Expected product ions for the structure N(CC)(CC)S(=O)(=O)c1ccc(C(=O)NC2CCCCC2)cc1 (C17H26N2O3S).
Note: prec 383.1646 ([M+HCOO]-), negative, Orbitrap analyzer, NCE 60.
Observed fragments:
[184.0427, 13]
[139.9930, 11]
[136.0430, 7]
[63.9619, 5]
[44.9976, 100]
